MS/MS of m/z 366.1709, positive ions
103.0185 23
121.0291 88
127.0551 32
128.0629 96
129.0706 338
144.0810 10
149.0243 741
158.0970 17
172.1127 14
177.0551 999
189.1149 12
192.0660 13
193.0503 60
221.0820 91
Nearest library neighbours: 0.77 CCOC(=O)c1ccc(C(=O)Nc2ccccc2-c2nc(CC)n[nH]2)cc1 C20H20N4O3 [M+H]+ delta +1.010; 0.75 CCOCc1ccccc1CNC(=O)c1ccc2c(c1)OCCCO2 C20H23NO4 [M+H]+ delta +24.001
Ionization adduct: [M+H]+
Which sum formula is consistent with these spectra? C22H23NO4
Elemental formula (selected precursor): C22H24NO4+
Structure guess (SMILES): CCOC(=O)c1ccc(C(=O)N2CCOC3(CCc4ccccc43)C2)cc1
Which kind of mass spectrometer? Bruker timsTOF Pro 2
Energy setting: 40 eV
CCS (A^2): 192.7
